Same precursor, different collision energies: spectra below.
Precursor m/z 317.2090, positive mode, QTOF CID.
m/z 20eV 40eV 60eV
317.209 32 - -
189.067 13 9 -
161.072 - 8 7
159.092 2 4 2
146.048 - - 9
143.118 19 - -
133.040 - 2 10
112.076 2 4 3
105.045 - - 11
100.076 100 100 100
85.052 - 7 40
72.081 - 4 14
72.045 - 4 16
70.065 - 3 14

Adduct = [M+H]+
Formula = C16H24N6O
Smiles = Cc1cccc(C)c1-n1nnnc1CNCC1CN(C)CCO1
